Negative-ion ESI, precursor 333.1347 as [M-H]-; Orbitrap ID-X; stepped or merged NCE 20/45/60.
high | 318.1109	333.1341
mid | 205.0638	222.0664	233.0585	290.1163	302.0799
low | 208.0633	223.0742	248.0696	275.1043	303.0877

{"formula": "C19H18N4O2", "neutral_losses": "CH3 (a methyl radical) to 318.1109", "class": "Benzimidazoles / Phenylbenzimidazoles", "smiles": "COc1ccc(-c2nc3ccc(C4=NNC(=O)CC4C)cc3[nH]2)cc1", "name": "pimobendan"}
